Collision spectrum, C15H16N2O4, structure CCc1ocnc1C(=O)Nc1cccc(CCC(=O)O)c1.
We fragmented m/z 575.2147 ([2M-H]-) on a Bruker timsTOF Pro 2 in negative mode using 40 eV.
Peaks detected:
Masse 96.0450 Int. 18 "C5H6NO-"
Masse 146.0625 Int. 2 "C9H8NO-"
Masse 164.0726 Int. 2 "C9H10NO2-"
Masse 190.0504 Int. 34 "C10H8NO3-"
Masse 259.1082 Int. 7 "C14H15N2O3-"
Masse 287.1034 Int. 100 "C15H15N2O4-"
